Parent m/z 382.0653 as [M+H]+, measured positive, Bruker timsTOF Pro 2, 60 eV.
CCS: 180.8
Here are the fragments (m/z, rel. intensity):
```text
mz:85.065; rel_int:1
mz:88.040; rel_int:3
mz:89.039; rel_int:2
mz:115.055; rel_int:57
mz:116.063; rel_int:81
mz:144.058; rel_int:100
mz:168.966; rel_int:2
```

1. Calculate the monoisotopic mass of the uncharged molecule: 381.0576
2. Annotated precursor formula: C17H21BrNO4+
3. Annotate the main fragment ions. 144.058 C10H8O+, 116.063 C9H8+, 115.055 C9H7+
4. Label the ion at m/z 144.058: C10H8O+
5. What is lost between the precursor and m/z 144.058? C7H13BrNO3
6. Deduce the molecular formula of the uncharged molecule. C17H20BrNO4
7. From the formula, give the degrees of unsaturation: 8
8. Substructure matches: carboxylic acid; amide; benzene ring; aryl bromide
9. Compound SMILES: O=C(O)CN(C(=O)C1CC1c1cccc(Br)c1)C1CCOCC1
